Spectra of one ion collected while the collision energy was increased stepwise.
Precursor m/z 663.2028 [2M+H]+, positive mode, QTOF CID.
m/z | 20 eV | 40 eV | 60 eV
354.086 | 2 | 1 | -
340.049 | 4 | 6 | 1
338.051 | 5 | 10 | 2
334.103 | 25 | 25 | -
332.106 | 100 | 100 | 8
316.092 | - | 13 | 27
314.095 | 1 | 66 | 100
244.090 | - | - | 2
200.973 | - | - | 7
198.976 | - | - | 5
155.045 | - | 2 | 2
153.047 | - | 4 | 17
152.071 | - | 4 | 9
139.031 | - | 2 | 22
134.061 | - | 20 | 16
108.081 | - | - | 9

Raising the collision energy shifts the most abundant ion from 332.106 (C18H19ClNO3+) to 314.095 (C18H17ClNO2+).
FRAGMENTS: 332.106 C18H19ClNO3+; 314.095 C18H17ClNO2+; 153.047 C9H10Cl+; 139.031 C8H8Cl+; 134.061 C8H8NO+
FORMULA: C18H18ClNO3
SMILES: c1(NC(=O)CCc2ccc(C)c(Cl)c2)cc(C(=O)O)ccc1C
NAME: 3-[3-(3-chloro-4-methylphenyl)propanamido]-4-methylbenzoic acid
